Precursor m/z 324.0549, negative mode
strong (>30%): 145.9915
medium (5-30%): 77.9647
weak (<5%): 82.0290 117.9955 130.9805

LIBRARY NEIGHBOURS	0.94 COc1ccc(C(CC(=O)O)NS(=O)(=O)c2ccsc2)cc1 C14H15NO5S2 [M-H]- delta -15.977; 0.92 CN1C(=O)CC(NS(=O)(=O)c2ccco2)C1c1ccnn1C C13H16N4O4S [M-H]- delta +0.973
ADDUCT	[M-H]-
CANDIDATE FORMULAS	C8H14F3NO9 (+0.3 ppm), C14H15NO6S (+0.5 ppm), C20H8FN3O (-9.1 ppm); 80 CHNOPSFCl formulas within 10 ppm
FORMULA	C14H15NO6S
GROUPS	carboxylic acid, methoxy, sulfonamide, benzene ring, furan
SMILES	COc1ccc(C(CC(=O)O)NS(=O)(=O)c2ccoc2)cc1
INSTRUMENT	Bruker timsTOF Pro 2
COLLISION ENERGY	40 eV
CCS	181.9
